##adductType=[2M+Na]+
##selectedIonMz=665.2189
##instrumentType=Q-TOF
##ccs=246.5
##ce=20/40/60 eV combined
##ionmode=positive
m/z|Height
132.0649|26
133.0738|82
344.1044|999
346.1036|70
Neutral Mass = 321.1147
Formula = C15H19N3O3S
Precursor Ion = C30H38N6NaO6S2+
Groups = alcohol, aniline nitrogen, sulfonamide, benzene ring, imidazole
Smiles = CC(C)n1cnc(S(=O)(=O)Nc2ccccc2C=CCO)c1
